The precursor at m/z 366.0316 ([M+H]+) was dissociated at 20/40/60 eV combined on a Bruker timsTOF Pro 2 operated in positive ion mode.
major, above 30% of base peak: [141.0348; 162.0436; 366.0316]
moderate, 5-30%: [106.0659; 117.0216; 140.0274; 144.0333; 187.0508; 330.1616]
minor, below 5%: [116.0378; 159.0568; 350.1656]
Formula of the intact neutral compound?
C15H12ClN3O4S
Structure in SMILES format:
O=c1[nH]c2cc(S(=O)(=O)Nc3ccc(C)c(Cl)c3)ccc2[nH]c1=O
